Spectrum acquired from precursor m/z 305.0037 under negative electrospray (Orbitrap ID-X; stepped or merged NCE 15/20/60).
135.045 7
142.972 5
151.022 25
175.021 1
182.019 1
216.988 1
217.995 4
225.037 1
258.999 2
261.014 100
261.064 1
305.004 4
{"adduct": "[M-H]-", "neutral_mass": "306.0117", "formula": "C15H11ClO3S", "neutral_losses": "CO2 (carbon dioxide) to 261.014", "smiles": "Clc1ccc(Sc2ccc(C(C)=O)cc2)c(C(=O)O)c1"}
